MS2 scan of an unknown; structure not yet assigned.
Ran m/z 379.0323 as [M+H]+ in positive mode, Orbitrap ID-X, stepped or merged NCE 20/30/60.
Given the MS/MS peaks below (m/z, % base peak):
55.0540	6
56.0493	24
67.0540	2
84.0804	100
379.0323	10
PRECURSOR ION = C13H20BrN2O4S+
DIAGNOSTIC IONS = 84.0804 = tetrahydropyridinium (piperidine type)
FORMULA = C13H19BrN2O4S
RDBE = 5
GROUPS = methoxy, secondary amine, sulfonamide, benzene ring, piperidine, aryl bromide
SMILES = COc1cc(S(=O)(=O)NC2CCCNC2)c(OC)cc1Br
